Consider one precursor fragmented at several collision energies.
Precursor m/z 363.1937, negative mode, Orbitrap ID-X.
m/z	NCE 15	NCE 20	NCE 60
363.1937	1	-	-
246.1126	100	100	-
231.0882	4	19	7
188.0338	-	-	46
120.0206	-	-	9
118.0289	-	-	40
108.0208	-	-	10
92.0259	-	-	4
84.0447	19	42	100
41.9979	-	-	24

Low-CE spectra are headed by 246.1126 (C14H16NO3-); high-CE spectra are headed by 84.0447 (C4H6NO-).
1. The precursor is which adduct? [M-H]-
2. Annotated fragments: 246.1126 C14H16NO3-; 188.0338 C10H6NO3-; 118.0289 C7H4NO-; 84.0447 C4H6NO-; 41.9979 CNO-
3. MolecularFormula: C19H28N2O5
4. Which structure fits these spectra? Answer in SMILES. COC(=O)CCCNC(=O)C(CC(C)C)NC(=O)c1ccc(OC)cc1
